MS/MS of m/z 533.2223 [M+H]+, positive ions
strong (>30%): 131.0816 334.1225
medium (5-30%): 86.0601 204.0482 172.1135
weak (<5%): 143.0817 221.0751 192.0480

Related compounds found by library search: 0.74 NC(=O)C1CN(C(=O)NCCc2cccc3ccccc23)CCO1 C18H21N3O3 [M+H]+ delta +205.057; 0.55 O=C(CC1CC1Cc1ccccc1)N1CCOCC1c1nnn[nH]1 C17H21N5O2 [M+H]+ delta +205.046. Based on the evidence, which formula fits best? C26H33FN4O5S. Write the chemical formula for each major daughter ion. 204.0482 C11H10NOS+; 131.0816 C5H11N2O2+; 86.0601 C4H8NO+. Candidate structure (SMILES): Cc1ncsc1-c1ccc(CNC(=O)C2CC(O)CN2C(=O)C(NC(=O)C2(F)CC2)C(C)(C)C)c(O)c1. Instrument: Orbitrap ID-X. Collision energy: NCE 30.
